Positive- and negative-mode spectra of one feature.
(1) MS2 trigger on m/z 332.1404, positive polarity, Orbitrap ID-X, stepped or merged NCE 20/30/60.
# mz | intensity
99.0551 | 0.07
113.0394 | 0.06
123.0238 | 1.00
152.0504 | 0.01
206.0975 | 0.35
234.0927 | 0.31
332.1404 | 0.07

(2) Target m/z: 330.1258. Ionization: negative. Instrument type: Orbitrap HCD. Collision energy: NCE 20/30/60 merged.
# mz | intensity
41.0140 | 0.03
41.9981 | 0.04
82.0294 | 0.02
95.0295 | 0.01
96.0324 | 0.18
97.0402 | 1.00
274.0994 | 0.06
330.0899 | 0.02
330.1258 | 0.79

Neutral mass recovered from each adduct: 331.1331 from 332.1404 as [M+H]+; 331.1331 from 330.1258 as [M-H]-.
Composition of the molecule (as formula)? C17H18FN3O3. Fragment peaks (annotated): from the [M+H]+ precursor, 234.0927 C13H13FNO2+, 206.0975 C12H13FNO+, 123.0238 C7H4FO+, 99.0551 C4H7N2O+. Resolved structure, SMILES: Cc1cc(NC(=O)C2CCN(C(=O)c3ccccc3F)CC2)no1.
